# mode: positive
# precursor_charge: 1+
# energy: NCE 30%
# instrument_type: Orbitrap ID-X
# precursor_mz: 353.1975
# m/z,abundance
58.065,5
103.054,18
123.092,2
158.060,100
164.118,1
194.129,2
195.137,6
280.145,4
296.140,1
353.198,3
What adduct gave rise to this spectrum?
[M+H]+
Which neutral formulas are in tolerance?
C20H24N4O2 (+0.8 ppm), C16H29FO7 (+1.4 ppm), C12H28N6O4S (+2.7 ppm); 21 CHNOPSFCl formulas within 5 ppm
Molecular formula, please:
C20H24N4O2
Assigned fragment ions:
280.145 C17H18N3O+, 158.060 C10H8NO+, 58.065 C3H8N+
Molecular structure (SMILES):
c1(C2COCCN2C)c(C)nn(Cc2ncc(-c3ccccc3)o2)c1C
Identity:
3-{3,5-dimethyl-1-[(5-phenyl-1,3-oxazol-2-yl)methyl]-1H-pyrazol-4-yl}-4-methylmorpholine
